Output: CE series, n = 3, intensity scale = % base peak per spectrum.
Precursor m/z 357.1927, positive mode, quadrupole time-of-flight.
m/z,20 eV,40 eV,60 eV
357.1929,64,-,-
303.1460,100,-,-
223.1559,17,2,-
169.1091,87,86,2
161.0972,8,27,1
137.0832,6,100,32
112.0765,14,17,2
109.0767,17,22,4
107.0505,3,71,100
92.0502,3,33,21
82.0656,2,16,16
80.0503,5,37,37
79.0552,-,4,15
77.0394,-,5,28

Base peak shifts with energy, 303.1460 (C15H19N4O3+) first, then 107.0505 (C7H7O+) at the top of the ramp.
Selected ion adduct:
[M+H]+
Formula:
C19H24N4O3
Structure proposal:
C1C(OC)C(c2c[nH]nn2)CN1C(=O)Cc1cccc(OCC=CC)c1
